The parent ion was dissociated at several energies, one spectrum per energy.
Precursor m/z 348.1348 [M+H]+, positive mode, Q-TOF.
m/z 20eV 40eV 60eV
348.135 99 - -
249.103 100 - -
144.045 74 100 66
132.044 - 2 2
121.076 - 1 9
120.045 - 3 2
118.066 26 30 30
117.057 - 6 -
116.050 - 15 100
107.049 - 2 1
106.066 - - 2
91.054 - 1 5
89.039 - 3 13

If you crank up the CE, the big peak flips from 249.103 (C16H13N2O+) to 116.050 (C8H6N+).
Molecular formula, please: C20H17N3O3. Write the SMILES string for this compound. O=C(Nc1ccc(CN2C(=O)CCC2=O)cc1)c1cc2ccccn2c1.
